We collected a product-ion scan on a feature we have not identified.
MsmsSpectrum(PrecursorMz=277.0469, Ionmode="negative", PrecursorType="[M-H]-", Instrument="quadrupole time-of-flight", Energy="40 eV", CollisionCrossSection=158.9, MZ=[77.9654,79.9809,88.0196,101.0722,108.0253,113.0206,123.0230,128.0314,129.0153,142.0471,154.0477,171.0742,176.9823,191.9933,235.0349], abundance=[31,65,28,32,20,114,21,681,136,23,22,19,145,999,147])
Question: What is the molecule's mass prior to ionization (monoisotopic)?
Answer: 278.0537
Question: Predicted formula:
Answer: C10H12F2N2O3S
Question: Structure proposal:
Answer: CC(=O)NCCNS(=O)(=O)c1ccc(F)c(F)c1
